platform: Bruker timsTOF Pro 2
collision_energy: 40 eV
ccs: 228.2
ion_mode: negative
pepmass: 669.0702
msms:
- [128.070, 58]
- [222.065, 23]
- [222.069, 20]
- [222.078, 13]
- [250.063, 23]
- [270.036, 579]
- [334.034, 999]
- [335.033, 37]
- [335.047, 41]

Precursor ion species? [2M-H]-. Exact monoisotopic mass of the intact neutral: 335.0394. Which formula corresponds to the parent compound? C13H15ClFNO4S. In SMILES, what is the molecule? O=C(O)C1CCCN(S(=O)(=O)Cc2c(F)cccc2Cl)C1.
